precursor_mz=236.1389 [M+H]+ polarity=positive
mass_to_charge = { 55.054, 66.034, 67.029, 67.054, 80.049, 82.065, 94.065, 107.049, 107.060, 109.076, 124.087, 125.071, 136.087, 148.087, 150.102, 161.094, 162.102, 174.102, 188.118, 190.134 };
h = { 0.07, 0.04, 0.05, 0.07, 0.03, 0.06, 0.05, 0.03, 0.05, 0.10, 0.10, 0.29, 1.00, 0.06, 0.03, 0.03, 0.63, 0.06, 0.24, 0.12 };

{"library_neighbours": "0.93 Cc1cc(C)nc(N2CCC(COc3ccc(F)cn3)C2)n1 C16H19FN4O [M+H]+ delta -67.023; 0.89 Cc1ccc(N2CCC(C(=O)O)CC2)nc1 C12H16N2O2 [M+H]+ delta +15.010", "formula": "C12H17N3O2", "fragments": "190.134 C11H16N3+, 188.118 C11H14N3+, 162.102 C9H12N3+, 136.087 C7H10N3+, 109.076 C6H9N2+", "neutral_losses": "CH2O2 (formic acid (or H2O + CO)) to 190.134", "smiles": "Cc1cc(C)nc(N2CCC(C(=O)O)CC2)n1", "name": "1-(4,6-dimethylpyrimidin-2-yl)piperidine-4-carboxylic acid", "instrument": "Orbitrap ID-X", "collision_energy": "NCE 60"}
